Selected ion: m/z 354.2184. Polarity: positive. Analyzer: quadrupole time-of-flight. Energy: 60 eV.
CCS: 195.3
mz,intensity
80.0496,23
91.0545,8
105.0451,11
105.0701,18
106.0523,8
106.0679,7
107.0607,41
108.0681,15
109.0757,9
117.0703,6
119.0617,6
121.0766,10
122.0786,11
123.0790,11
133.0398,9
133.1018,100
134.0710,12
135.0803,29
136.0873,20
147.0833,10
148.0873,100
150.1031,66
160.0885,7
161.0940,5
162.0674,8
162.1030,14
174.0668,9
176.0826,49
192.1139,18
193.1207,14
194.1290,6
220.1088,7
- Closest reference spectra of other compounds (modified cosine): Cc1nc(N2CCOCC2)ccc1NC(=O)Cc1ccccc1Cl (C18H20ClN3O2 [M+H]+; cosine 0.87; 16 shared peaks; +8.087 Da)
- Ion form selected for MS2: [M+H]+
- Calculate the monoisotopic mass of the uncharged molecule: 353.2103
- Best-fit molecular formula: C21H27N3O2
- Fragment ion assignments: 176.0826 C9H10N3O+; 150.1031 C8H12N3+; 148.0873 C8H10N3+; 133.1018 C10H13+; 107.0607 C6H7N2+
- Count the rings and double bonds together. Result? 10
- Compound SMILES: Cc1cc(C)c(CC(=O)Nc2ccc(N3CCOCC3)nc2C)c(C)c1
- Name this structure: N-[2-methyl-6-(morpholin-4-yl)pyridin-3-yl]-2-(2,4,6-trimethylphenyl)acetamide
